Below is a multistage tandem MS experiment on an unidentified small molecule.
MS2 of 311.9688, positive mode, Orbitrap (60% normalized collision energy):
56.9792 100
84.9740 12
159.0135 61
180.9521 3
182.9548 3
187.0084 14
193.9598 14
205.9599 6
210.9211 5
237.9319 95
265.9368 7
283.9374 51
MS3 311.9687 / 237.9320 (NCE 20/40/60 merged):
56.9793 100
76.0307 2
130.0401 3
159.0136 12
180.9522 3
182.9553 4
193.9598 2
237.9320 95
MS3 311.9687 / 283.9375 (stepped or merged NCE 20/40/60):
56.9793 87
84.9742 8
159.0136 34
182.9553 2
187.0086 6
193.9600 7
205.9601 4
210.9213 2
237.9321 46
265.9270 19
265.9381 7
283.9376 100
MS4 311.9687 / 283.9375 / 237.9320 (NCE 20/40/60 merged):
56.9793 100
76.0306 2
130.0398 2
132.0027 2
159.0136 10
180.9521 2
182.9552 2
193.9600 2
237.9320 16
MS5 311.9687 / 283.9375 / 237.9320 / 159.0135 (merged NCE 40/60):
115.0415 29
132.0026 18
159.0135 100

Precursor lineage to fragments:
C12H11BrNO2S+, minus C3H6O2 gives C9H5BrNS+
C12H11BrNO2S+, minus C2H4 gives C10H7BrNO2S+, minus CH2O2 gives C9H5BrNS+, minus Br gives C9H5NS+
1. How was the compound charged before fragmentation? [M+H]+
2. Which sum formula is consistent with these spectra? C12H10BrNO2S
3. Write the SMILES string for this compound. c1(Br)ccccc1-c1nc(C(=O)OCC)cs1
